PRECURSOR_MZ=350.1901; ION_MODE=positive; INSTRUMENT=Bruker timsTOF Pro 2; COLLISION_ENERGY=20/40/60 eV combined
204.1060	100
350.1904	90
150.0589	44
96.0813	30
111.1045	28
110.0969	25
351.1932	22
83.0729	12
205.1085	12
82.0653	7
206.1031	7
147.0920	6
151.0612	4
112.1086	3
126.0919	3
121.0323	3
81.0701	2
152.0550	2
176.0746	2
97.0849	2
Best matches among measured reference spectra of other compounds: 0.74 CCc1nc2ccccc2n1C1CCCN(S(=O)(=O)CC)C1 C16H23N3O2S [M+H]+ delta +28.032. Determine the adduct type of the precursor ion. [M+H]+. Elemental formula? C18H27N3O2S. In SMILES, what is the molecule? CCc1nc2ccccc2n1C1CCN(CCS(=O)(=O)CC)CC1.
